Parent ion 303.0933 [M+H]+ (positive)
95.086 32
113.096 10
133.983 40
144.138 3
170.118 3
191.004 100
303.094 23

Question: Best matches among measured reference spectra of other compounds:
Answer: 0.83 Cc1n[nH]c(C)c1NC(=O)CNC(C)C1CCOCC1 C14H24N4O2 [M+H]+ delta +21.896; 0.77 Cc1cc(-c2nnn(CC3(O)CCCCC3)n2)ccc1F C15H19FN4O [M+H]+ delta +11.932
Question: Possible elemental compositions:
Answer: C8H16F2N4O4S (0.0 ppm), C13H19ClN2O2S (+1.5 ppm), C7H14F3N6O2P (-2.6 ppm), C9H12F2N8S (-4.5 ppm), C10H23ClN2O2S2 (-9.7 ppm); 55 CHNOPSFCl formulas within 10 ppm
Question: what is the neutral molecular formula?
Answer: C13H19ClN2O2S
Question: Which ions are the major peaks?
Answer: 191.004 C6H8ClN2OS+; 170.118 C9H16NO2+; 144.138 C8H18NO+; 133.983 C4H5ClNS+; 113.096 C7H13O+; 95.086 C7H11+
Question: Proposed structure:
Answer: CN(C(=O)Nc1ccsc1Cl)C1CCC(CO)CC1
Question: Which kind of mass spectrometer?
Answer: Bruker timsTOF Pro 2
Question: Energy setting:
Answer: 20 eV
Question: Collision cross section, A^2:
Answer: 165.7
